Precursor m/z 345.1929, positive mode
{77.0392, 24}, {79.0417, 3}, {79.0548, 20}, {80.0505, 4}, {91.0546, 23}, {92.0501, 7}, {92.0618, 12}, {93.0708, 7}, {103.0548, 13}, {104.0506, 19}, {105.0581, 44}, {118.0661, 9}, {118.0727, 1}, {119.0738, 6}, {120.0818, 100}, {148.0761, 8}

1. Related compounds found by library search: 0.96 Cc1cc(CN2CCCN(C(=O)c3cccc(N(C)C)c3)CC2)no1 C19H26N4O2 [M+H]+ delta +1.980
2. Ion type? [M+H]+
3. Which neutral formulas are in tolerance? C10H26ClFN8O2 (+1.4 ppm), C18H24N4O3 (+2.3 ppm), C18H32O2S2 (+3.6 ppm), C11H29FN6OS2 (+8.1 ppm); 41 CHNOPSFCl formulas within 10 ppm
4. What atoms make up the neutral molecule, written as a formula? C18H24N4O3
5. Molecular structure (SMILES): CC(C)c1nnc(C2CN(C(=O)c3cccc(N(C)C)c3)CCO2)o1
6. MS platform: Bruker timsTOF Pro 2
7. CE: 60 eV
8. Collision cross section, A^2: 181.0
